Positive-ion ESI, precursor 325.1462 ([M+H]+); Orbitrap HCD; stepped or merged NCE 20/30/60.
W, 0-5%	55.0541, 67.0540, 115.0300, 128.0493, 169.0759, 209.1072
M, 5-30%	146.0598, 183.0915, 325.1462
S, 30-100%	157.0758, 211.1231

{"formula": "C18H17FN4O", "smiles": "Fc1cnc(OC2CCN(c3ccc4ccccc4n3)CC2)nc1"}
